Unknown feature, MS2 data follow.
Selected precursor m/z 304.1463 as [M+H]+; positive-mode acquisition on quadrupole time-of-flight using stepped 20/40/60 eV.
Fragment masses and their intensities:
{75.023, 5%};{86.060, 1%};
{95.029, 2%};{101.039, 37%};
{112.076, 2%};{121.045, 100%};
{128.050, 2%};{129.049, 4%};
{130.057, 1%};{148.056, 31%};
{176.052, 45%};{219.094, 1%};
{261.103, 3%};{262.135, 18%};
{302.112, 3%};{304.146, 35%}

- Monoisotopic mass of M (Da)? 303.1383
- Molecular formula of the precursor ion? C16H19FN3O2+
- Peak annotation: 262.135 C14H17FN3O+; 176.052 C10H7FNO+; 148.056 C9H7FN+; 75.023 C6H3+
- m/z 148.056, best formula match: C9H7FN+
- So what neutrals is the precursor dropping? C2H2O (ketene) to 262.135
- Empirical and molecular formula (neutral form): C16H18FN3O2
- Total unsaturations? 9
- Functional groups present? amide; tertiary amine; benzene ring; piperazine; aryl fluoride
- Write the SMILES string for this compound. CC(=O)N1CCN(Cc2coc(-c3cccc(F)c3)n2)CC1
